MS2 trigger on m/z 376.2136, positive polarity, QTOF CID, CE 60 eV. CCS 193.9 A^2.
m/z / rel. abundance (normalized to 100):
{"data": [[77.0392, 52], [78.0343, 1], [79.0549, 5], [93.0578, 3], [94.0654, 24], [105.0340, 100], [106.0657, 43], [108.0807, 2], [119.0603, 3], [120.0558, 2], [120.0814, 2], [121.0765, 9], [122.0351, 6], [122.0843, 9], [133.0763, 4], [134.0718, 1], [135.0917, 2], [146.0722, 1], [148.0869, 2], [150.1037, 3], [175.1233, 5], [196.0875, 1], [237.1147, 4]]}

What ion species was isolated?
[M+H]+
Elemental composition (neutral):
C22H25N5O
Key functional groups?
amide; tertiary amine; benzene ring; pyridine; piperidine; pyrazole
Structure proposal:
Cc1cc(CN2CCCC(c3n[nH]cc3NC(=O)c3ccccc3)C2)ccn1
